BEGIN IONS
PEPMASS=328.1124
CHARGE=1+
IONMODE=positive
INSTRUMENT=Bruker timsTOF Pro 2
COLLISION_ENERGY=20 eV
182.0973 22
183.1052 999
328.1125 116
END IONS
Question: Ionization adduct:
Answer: [M+H]+
Question: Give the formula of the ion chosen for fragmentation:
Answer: C17H18N3O2S+
Question: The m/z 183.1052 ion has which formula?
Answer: C13H13N+
Question: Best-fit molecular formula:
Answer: C17H17N3O2S
Question: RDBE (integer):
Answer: 11
Question: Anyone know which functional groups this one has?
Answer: aniline nitrogen, sulfonamide, benzene ring, imidazole
Question: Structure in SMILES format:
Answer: CN(c1ccccc1-c1ccccc1)S(=O)(=O)c1cn(C)cn1
